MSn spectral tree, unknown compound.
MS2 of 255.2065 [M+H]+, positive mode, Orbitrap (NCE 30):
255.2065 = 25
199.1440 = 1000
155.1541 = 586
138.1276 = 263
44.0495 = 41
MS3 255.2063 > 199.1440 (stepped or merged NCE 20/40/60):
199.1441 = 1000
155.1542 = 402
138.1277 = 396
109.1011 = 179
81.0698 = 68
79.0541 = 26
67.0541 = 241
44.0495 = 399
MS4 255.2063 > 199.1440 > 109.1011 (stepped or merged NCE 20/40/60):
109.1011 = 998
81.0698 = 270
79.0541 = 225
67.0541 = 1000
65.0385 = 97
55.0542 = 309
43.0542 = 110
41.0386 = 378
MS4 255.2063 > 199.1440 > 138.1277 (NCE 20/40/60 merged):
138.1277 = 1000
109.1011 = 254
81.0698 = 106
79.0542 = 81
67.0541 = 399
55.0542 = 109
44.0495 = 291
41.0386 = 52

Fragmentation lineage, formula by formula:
C14H27N2O2+ -(C4H8)-> C10H19N2O2+ -(C2H6N2O2)-> C8H13+
C14H27N2O2+ -(C4H8)-> C10H19N2O2+ -(CH3NO2)-> C9H16N+
Give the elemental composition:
C14H26N2O2
Structure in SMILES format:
CC(C)(C)OC(=O)NC1CCCC12CCNCC2
